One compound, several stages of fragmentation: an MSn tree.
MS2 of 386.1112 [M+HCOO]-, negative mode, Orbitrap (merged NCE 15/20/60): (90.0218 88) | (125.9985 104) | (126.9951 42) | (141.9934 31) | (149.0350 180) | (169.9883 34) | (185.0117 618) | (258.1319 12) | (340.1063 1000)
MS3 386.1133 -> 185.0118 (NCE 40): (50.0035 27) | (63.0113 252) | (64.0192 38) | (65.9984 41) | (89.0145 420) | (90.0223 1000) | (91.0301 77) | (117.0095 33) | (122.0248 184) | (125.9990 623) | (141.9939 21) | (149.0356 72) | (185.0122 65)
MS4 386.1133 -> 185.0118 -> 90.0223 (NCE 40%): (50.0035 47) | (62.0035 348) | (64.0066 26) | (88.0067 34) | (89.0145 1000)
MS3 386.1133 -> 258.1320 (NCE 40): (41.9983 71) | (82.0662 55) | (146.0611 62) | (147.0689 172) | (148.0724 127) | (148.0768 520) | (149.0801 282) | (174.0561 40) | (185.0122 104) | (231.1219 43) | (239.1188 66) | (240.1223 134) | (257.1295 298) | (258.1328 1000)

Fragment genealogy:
C16H21ClN3O6- -(C9H15NO4)-> C7H6ClN2O2- -(C2H4ClO2)-> C5H2N2-
formula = C15H20ClN3O4
smiles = COC(=O)c1ncc(NC(=O)NCC2CCCC(C)O2)cc1Cl
